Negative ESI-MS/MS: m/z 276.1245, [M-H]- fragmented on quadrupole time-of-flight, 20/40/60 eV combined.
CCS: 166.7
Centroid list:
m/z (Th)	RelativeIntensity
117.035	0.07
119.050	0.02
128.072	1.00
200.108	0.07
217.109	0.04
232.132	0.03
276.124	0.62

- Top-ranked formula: C15H19NO4
- Structure, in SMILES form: COC(C(=O)N1CCCCC1C(=O)O)c1ccccc1
